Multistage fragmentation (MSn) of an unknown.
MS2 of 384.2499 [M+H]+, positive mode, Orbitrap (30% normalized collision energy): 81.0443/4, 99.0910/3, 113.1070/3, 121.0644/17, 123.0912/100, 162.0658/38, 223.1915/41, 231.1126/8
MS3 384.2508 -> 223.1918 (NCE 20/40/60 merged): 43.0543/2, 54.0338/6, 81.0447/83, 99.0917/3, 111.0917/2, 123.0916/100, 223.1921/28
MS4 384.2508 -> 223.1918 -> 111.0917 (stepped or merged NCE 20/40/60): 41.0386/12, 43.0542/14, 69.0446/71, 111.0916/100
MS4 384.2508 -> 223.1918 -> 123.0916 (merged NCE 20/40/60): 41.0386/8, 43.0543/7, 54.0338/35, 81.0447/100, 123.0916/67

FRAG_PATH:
C20H30N7O+ -(C8H7N3O)-> C12H23N4+ -(C6H12N2)-> C6H11N2+
C20H30N7O+ -(C8H7N3O)-> C12H23N4+ -(C5H12N2)-> C7H11N2+
Formula	C20H29N7O
Smiles	CCCn1cc(CN2CCCN(C(=O)Nc3ccc(C4CC4)nn3)CC2)cn1
